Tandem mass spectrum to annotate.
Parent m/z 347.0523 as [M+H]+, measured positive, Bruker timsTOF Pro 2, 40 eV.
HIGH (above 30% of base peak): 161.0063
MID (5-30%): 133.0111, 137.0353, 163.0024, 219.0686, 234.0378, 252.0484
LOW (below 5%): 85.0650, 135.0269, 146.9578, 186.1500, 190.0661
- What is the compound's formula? C16H14N2O3S2
- State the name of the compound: N-[3-(methylsulfamoyl)phenyl]-1-benzothiophene-5-carboxamide
- Propose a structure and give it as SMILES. CNS(=O)(=O)c1cccc(NC(=O)c2ccc3sccc3c2)c1
